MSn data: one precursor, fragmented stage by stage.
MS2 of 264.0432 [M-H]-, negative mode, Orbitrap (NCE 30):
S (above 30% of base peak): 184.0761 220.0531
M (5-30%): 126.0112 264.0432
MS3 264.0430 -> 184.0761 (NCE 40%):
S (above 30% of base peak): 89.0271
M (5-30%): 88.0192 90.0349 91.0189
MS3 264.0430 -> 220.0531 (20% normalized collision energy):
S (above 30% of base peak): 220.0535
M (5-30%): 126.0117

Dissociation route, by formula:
C13H11ClNO3- -(CHClO2)-> C12H10NO-
C13H11ClNO3- -(CO2)-> C12H11ClNO-
FORMULA	C13H12ClNO3
SMILES	O=C(O)c1cc(Cl)cc(NC(=O)C2CC=CC2)c1
